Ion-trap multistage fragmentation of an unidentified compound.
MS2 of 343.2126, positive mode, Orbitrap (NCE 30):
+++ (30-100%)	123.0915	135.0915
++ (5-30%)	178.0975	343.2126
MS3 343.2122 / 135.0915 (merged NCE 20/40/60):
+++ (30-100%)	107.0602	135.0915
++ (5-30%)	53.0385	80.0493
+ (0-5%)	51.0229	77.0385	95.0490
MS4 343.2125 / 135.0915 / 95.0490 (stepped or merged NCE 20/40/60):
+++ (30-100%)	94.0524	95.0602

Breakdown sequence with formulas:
C19H27N4O2+, minus C11H16N2O2 gives C8H11N2+
{"adduct": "[M+H]+", "formula": "C19H26N4O2", "smiles": "CCCCOc1ccc(NC(=O)NCc2cnn3c2CCCC3)cc1"}
